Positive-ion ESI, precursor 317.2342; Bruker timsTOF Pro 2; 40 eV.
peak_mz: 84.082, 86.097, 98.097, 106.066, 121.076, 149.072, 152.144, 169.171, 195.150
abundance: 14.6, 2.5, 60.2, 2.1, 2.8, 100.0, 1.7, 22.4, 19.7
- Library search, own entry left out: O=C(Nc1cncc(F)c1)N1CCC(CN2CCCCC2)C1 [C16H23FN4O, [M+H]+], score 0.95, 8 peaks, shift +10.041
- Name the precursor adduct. [M+H]+
- Neutral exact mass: 316.2263
- Chemical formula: C18H28N4O
- Give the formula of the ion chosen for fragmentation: C18H29N4O+
- Annotated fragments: 169.171 C10H21N2+, 149.072 C8H9N2O+, 98.097 C6H12N+
- Contained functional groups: tertiary amine, urea, pyridine, piperidine, pyrrolidine
- Proposed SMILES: Cc1ccc(NC(=O)N2CCC(CN3CCCCC3)C2)c(C)n1
